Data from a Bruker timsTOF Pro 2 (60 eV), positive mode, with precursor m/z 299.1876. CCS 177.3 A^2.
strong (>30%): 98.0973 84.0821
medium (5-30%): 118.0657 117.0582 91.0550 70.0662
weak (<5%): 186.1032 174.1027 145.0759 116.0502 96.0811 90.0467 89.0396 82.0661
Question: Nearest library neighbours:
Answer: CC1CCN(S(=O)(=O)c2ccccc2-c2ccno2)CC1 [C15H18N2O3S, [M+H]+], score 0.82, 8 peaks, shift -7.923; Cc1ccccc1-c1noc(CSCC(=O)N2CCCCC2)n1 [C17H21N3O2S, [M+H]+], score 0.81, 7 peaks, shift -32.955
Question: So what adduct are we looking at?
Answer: [M+H]+
Question: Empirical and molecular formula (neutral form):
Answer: C17H22N4O
Question: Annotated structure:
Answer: Cc1cccc(-c2nc(C)nn2CC(=O)N2CCCCC2)c1
